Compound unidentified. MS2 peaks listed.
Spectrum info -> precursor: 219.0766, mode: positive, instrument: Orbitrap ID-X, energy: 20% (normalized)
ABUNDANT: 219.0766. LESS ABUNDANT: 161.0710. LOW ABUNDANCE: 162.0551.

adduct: [M+H]+
formula: C11H10N2O3
smiles: Cc1cccc2c(=O)n(CC(=O)O)cnc12
